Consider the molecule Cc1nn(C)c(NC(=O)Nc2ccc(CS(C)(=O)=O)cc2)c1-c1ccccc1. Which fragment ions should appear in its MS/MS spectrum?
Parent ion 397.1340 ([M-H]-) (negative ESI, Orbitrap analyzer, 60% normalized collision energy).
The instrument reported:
**m, 5–30 %** 171.081	186.104
**s, > 30 %** 63.962	78.986
